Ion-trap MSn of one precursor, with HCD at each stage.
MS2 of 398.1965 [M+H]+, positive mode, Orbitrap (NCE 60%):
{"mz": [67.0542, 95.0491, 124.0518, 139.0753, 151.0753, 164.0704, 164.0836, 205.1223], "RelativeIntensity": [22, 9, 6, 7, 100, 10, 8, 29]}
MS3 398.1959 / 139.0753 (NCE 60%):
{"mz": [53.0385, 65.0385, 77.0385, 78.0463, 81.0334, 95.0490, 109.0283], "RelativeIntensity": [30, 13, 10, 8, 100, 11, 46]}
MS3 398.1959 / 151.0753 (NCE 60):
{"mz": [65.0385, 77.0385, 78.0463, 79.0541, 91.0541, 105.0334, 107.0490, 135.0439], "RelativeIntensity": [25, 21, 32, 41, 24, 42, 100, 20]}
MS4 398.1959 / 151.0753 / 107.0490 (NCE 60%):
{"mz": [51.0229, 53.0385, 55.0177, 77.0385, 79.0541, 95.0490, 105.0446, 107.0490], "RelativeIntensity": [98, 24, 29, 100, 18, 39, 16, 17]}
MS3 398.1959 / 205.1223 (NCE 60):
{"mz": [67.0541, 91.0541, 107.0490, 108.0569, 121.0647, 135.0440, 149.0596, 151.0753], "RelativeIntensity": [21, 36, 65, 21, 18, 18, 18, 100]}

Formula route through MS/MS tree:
C23H28NO5+, minus C15H17NO3 gives C8H11O2+
C23H28NO5+, minus C14H17NO3 gives C9H11O2+, minus C2H4O gives C7H7O+
C23H28NO5+, minus C10H11NO3 gives C13H17O2+
{"formula": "C23H27NO5", "smiles": "CCOC(=O)c1ccc(NC(=O)C2(c3ccc(OC)c(OC)c3)CCCC2)cc1"}
